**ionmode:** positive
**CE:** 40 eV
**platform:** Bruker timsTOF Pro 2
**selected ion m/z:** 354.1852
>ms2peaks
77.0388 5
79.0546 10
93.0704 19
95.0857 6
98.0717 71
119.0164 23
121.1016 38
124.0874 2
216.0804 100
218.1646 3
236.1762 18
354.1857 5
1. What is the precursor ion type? [M+H]+
2. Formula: C17H27N3O3S
3. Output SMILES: Cc1cc(NC(=O)CCC2CCCCC2)n(C2CCS(=O)(=O)C2)n1
